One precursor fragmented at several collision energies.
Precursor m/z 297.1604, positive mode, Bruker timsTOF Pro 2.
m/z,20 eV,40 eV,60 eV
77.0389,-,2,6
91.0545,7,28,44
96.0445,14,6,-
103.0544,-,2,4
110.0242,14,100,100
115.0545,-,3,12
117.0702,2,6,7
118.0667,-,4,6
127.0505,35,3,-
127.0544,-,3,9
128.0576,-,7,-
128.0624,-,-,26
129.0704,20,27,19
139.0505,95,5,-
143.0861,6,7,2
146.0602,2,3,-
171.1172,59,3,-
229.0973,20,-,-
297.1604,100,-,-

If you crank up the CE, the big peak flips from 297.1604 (C18H21N2O2+) to 110.0242 (C5H4NO2+).
{"adduct": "[M+H]+", "fragments": "229.0973 C13H13N2O2+, 171.1172 C13H15+, 139.0505 C6H7N2O2+, 129.0704 C10H9+, 128.0624 C10H8+, 127.0505 C5H7N2O2+, 115.0545 C9H7+, 110.0242 C5H4NO2+", "formula": "C18H20N2O2", "smiles": "Cc1cc(C(=O)N2CC(c3ccccc3)C3CCCC32)no1"}
